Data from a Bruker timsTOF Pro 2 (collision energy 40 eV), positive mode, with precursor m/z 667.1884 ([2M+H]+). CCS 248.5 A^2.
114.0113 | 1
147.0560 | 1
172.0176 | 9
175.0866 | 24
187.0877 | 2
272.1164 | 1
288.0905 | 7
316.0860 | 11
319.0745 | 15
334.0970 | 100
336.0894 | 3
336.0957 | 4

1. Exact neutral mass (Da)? 333.0896
2. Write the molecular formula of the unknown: C14H15N5O3S
3. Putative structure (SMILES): c1(-c2noc(Cn3cnnc3S(C)=O)n2)ccc(OCC)cc1
